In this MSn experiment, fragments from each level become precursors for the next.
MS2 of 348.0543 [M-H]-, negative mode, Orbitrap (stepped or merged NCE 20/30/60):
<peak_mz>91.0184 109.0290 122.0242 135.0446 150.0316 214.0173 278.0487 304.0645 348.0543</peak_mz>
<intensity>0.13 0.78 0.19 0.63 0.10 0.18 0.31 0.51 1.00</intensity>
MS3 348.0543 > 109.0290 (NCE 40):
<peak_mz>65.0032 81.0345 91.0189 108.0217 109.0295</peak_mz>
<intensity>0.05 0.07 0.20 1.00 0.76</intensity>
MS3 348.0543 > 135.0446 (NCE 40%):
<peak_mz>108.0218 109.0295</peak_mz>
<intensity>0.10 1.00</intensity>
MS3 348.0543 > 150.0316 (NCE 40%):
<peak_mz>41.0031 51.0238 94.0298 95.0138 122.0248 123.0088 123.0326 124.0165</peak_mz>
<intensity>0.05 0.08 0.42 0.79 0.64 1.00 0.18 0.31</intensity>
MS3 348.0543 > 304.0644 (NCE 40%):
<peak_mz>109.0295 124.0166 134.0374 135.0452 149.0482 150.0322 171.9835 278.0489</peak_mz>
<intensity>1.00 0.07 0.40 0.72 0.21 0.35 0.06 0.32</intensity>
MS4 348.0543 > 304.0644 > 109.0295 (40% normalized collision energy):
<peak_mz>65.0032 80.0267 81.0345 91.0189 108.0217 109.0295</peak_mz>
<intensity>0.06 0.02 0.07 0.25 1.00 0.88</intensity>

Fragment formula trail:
C16H14NO6S- -(C10H9NO4S)-> C6H5O2-
C16H14NO6S- -(C8H7NO4S)-> C8H7O2-
C16H14NO6S- -(CO2)-> C15H14NO4S- -(C9H9NO2S)-> C6H5O2-
1. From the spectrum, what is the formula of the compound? C16H15NO6S
2. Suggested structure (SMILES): c1cc(CNS(=O)(=O)c2ccc3c(c2)OCCO3)ccc1C(=O)O
